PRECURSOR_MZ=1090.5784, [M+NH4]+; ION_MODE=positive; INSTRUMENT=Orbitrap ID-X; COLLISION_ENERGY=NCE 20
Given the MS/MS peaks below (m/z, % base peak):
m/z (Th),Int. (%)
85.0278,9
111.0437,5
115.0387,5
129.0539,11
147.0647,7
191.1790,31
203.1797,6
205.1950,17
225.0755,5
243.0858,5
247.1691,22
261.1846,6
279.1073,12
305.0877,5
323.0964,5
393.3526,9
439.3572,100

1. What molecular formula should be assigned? C53H84O22
2. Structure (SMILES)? C1(O)C(CO)OC(OC(=O)C23CCC(C)(C)CC2C2=CCC4C5(C)CCC(OC6OC(C(=O)O)C(O)C(O)C6OC6OCC(O)C(OC7OC(C)C(O)C(O)C7O)C6O)C(C)(C)C5CCC4(C)C2(C)CC3)C(O)C1O
